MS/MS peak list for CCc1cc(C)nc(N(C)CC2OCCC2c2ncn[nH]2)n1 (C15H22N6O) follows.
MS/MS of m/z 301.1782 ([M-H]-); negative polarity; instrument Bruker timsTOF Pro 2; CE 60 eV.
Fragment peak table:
<mz_array>150.104 120.057 160.088 106.041 148.089 108.057 241.122 122.072</mz_array>
<intensity_array>1.00 0.59 0.33 0.16 0.14 0.11 0.10 0.09</intensity_array>
Ion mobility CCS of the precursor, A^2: 181.0
